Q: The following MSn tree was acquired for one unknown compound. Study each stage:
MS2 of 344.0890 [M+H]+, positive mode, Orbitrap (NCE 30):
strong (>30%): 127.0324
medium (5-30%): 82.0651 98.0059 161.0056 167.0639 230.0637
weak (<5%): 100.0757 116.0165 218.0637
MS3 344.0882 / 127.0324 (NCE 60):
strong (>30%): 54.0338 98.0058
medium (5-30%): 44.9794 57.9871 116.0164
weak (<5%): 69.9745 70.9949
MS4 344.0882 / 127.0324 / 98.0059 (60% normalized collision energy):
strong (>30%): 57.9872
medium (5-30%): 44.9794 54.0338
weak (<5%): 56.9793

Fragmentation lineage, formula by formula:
C17H18N3OS2+, minus C12H11NOS gives C5H7N2S+, minus CH3N gives C4H4NS+
Formula: C17H17N3OS2
Smiles: O=C(NCC1CCN1Cc1nccs1)c1csc2ccccc12
